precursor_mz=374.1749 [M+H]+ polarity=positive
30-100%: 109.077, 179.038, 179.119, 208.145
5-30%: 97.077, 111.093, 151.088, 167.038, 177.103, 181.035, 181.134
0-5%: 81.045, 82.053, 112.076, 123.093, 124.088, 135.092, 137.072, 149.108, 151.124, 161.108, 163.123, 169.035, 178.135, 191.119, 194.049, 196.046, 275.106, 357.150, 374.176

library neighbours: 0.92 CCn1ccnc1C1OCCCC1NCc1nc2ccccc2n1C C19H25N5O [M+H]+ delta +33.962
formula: C19H24ClN5O
smiles: CCn1ccnc1C1OCCCC1NCc1nc2cc(Cl)ccc2n1C
instrument: Bruker timsTOF Pro 2
collision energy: 40 eV
ccs: 189.5
